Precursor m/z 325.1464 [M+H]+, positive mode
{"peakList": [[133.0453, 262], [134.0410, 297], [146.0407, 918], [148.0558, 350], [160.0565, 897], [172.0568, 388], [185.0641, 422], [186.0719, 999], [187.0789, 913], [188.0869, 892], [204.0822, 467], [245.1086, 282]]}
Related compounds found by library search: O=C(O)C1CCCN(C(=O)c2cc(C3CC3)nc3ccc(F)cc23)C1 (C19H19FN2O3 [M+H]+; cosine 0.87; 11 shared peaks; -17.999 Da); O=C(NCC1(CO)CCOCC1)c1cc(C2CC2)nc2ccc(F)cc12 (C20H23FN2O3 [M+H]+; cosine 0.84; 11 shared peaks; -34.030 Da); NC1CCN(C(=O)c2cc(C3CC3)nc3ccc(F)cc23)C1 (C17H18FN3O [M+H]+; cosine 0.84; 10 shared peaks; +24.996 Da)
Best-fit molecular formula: C18H17FN4O
Which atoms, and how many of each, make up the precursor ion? C18H18FN4O+
Loss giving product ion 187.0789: C6H8N3O
What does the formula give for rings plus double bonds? 12
Inferred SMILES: CN(Cc1cn[nH]c1)C(=O)c1cc(C2CC2)nc2ccc(F)cc12
Instrument: Bruker timsTOF Pro 2
CE: 60 eV
Collision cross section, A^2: 177.1
